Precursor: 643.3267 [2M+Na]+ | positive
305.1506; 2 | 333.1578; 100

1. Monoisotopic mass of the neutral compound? 310.1681
2. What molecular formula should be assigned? C19H22N2O2
3. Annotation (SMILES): CN(C(=O)c1cccc(NC2CCOCC2)c1)c1ccccc1
4. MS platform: Bruker timsTOF Pro 2
5. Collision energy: 20 eV
6. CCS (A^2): 259.6
